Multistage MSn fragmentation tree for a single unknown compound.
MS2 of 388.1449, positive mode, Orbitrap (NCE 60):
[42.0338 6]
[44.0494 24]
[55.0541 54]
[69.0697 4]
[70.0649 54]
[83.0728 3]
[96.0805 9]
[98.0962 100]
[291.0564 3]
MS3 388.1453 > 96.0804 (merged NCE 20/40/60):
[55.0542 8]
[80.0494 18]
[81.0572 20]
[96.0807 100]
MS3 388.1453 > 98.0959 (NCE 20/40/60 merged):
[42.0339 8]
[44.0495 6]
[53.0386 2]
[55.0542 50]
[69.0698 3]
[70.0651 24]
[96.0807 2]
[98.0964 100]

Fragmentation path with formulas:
C18H20ClFN7+ -(C12H10ClFN6)-> C6H10N+
C18H20ClFN7+ -(C12H8ClFN6)-> C6H12N+
Adduct: [M+H]+
Formula: C18H19ClFN7
Smiles: CN1CCC(Nc2ncc3ncnc(Nc4ccc(F)c(Cl)c4)c3n2)CC1
Name: Falnidamol
